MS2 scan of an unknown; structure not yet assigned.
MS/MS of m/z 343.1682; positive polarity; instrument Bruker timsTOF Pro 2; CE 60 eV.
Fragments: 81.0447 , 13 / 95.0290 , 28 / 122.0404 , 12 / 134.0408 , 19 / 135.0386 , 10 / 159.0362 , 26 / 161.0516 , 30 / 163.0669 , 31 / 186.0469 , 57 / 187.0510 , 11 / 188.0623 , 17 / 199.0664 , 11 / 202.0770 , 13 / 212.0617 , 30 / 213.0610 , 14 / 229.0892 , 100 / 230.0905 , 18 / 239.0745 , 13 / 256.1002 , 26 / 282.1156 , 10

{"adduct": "[M+H]+", "formula": "C17H19FN6O", "smiles": "OCCN1CCN(c2ncnc3c2cnn3-c2ccc(F)cc2)CC1"}
